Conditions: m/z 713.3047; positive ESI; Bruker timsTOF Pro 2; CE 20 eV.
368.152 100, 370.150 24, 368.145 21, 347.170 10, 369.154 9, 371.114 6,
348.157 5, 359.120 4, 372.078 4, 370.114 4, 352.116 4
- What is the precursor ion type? [2M+Na]+
- Based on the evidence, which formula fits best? C19H23NO5
- Product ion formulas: 368.145 C19H23NNaO5+, 352.116 C18H19NNaO5+
